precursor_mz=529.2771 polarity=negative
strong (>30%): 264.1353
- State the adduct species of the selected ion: [2M-H]-
- Neutral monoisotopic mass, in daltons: 265.1426
- MolecularFormula: C13H19N3O3
- Which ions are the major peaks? 264.1353 C13H18N3O3-
- From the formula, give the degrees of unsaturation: 6
- So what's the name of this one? 3-ethyl-3-[(6-methylpyridazin-3-yl)formamido]pentanoic acid
- Structure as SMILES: CCC(CC)(CC(=O)O)NC(=O)c1ccc(C)nn1
- Instrument: Bruker timsTOF Pro 2
- Which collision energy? 20 eV
- Collision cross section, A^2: 222.0
